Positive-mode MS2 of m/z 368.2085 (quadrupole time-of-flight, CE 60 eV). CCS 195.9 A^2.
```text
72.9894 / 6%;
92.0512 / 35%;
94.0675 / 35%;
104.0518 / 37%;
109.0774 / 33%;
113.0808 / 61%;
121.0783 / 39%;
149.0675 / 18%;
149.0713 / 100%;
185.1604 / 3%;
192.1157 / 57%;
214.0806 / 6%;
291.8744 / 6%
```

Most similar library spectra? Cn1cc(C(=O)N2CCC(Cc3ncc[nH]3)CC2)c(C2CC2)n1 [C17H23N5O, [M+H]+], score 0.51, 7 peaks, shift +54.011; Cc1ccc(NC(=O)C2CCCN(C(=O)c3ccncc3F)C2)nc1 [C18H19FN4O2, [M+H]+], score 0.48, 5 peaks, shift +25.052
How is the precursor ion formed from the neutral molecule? [M+H]+
What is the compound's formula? C20H25N5O2
SMILES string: C1c2cncn2CCC1C(=O)N1CCC(C(=O)Nc2ccc(C)cn2)CC1
